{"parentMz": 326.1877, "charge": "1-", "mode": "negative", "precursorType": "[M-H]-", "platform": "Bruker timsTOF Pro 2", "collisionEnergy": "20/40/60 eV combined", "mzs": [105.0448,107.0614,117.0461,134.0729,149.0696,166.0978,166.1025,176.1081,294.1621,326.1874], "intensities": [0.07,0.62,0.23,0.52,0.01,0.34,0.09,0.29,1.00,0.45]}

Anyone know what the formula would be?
C19H25N3O2
Assign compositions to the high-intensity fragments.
294.1621 C18H20N3O-, 176.1081 C11H14NO-, 166.0978 C8H12N3O-, 134.0729 C7H8N3-, 107.0614 C6H7N2-
What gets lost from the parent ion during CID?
CH4O (methanol) to 294.1621
Best-matching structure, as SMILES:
COC1CC(c2ncc[nH]2)N(C(=O)CCc2cc(C)cc(C)c2)C1
